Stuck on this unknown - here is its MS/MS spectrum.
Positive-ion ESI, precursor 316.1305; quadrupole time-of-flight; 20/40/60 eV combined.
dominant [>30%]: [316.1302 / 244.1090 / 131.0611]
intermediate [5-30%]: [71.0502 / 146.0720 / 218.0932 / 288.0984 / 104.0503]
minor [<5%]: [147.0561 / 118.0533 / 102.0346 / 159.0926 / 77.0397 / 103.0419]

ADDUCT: [M+H]+
FORMULA: C16H17N3O4
RDBE: 10
GROUPS: carbamate; benzene ring
SMILES: c1cc(N2CCCOC2=O)ccc1-c1noc(C2CCCO2)n1
